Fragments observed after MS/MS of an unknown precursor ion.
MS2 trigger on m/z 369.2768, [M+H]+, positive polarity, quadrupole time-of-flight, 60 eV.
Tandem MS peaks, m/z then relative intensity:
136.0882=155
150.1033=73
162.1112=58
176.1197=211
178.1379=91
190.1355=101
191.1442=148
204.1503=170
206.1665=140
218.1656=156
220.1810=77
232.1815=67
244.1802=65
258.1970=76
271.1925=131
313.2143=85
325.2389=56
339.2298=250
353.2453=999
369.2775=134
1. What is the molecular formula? C21H32N6
2. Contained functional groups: aniline nitrogen; piperidine; pyrimidine
3. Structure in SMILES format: CC(C)c1nc(N2CCC(c3nncn3C3CC3)CC2)cc(C(C)(C)C)n1
